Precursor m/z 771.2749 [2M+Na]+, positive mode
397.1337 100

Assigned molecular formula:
C20H20F2N2O3
Precursor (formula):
C40H40F4N4NaO6+
Which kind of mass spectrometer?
Bruker timsTOF Pro 2
Which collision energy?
60 eV
Collision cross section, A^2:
270.8
